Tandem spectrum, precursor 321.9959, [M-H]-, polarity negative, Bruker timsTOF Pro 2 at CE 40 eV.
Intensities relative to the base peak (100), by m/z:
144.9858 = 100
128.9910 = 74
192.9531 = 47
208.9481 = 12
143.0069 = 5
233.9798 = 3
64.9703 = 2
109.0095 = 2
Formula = C11H11ClFNO5S
Groups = carboxylic acid, sulfonamide, benzene ring, morpholine, aryl fluoride, aryl chloride
Smiles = O=C(O)C1COCCN1S(=O)(=O)c1cc(F)cc(Cl)c1
